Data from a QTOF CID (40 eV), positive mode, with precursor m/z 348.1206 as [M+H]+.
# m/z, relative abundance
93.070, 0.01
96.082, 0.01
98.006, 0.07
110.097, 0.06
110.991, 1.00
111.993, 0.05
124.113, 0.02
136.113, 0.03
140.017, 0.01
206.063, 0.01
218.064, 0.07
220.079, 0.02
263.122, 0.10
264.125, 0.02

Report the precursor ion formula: C17H22N3OS2+. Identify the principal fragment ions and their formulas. 263.122 C14H19N2OS+; 218.064 C12H12NOS+; 110.991 C5H3OS+; 110.097 C7H12N+; 98.006 C4H4NS+. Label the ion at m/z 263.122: C14H19N2OS+. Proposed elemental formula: C17H21N3OS2. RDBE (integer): 9. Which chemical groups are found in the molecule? amide; tertiary amine; piperidine; thiophene; thiazole. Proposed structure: CN(Cc1nccs1)C1CC12CCN(C(=O)c1cccs1)CC2.
